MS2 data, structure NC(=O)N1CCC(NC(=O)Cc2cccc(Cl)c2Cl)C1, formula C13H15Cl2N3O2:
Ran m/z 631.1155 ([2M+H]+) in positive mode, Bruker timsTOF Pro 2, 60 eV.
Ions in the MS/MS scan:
strong (>30%): 299.035 [C13H13Cl2N2O2+]
medium (5-30%): 85.041 [C3H5N2O+] 113.071 [C5H9N2O+] 158.977 [C7H5Cl2+]
weak (<5%): 70.065 [C4H8N+] 114.054 161.977
CCS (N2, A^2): 227.0
